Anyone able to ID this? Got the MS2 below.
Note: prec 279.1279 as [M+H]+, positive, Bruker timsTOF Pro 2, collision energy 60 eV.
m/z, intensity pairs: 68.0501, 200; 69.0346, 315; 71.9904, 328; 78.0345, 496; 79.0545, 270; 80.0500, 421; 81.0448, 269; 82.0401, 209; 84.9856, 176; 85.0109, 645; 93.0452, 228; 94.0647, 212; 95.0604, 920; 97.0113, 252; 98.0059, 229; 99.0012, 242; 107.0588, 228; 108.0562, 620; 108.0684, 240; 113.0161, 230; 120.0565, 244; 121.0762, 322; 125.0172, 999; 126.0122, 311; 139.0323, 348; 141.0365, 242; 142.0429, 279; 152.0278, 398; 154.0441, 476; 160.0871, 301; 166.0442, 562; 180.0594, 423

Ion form [M+H]+; neutral M computed as 279.1279 - 1.0073 = 278.1206.
Only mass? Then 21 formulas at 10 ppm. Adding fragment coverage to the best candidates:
C13H18N4OS +1.8 ppm, 98%
C11H23N2O2PS -4.2 ppm, 95%
C10H16F2N4O3 +5.7 ppm, 91%
Final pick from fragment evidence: C13H18N4OS, at +1.8 ppm, RDBE 7.
Explaining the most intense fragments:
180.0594 C8H10N3S+, loss of C5H9NO
166.0442 C7H8N3S+, loss of C6H11NO
154.0441 C6H8N3S+, loss of C7H11NO
125.0172 C5H5N2S+, loss of C8H14N2O
108.0562 C5H6N3+, loss of C8H13NOS
80.0500 C5H6N+, loss of C8H13N3OS
78.0345 C5H4N+, loss of C8H15N3OS
Possible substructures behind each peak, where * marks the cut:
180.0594 *Sc1nnc(C2CC2)n1C1CC1
These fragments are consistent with 2-[(4,5-dicyclopropyl-4H-1,2,4-triazol-3-yl)sulfanyl]-N-(prop-2-en-1-yl)acetamide, C13H18N4OS (C=CCNC(=O)CSc1nnc(C2CC2)n1C1CC1).
